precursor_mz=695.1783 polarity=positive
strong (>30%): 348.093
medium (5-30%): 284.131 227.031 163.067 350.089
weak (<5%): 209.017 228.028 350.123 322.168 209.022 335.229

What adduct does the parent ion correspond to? [2M+H]+
Q: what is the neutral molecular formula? C15H14FN5O2S
Structure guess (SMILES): O=S(=O)(Cc1nc(C2CC2)n[nH]1)c1nccn1-c1cccc(F)c1
Instrument: Bruker timsTOF Pro 2
Which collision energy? 40 eV
Collision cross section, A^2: 245.4
